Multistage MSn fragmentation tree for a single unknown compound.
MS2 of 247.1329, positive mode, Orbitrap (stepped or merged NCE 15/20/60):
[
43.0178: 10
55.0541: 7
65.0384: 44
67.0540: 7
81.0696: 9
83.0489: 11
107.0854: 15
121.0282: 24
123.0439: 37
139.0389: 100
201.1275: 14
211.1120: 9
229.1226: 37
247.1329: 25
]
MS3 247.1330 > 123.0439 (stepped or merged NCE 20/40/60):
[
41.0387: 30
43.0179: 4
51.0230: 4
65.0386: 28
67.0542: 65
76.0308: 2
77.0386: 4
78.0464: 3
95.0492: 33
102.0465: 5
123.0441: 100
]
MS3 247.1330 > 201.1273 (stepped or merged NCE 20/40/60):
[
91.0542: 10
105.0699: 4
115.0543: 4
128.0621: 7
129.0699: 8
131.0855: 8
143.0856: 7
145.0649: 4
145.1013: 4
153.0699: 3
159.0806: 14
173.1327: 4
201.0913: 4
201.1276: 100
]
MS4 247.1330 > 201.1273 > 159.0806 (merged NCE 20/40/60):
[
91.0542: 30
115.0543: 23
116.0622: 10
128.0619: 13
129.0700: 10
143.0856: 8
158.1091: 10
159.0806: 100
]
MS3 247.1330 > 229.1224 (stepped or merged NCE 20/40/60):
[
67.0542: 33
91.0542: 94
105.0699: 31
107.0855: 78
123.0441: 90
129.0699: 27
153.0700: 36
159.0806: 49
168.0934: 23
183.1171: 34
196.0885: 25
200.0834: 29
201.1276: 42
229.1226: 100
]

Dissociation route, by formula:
C15H19O3+ -(CH2O2)-> C14H17O+ -(C3H6)-> C11H11O+
C15H19O3+ -(H2O)-> C15H17O2+
Q: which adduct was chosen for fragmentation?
[M+H]+
Elemental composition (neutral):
C15H18O3
Class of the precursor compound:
Lipids and lipid-like molecules > Prenol lipids > Sesquiterpenoids
Classify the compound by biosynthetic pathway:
Terpenoids > Sesquiterpenoids > Germacrane sesquiterpenoids
What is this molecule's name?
Zederone
In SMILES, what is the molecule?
CC1=CCCC2(C)OC2C(=O)c2c(C)coc2C1
What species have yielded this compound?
Curcuma zedoaria, Curcuma aromatica, Curcuma picta, among others
